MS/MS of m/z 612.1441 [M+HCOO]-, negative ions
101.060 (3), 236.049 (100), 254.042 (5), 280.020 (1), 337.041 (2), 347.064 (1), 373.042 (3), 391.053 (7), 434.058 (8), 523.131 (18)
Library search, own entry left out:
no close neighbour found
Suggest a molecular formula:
C23H29N5O8S2
Calculated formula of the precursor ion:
C24H30N5O10S2-
Major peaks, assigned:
523.131 C22H27N4O7S2-
Propose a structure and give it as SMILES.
CCC=C(C(=O)NC1C(=O)N2C(C(=O)OCOC(=O)C(C)(C)C)=C(COC(N)=O)CSC12)c1csc(N)n1
Library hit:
Cefcapene pivoxil
Instrument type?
Orbitrap ID-X
CE:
NCE 15%
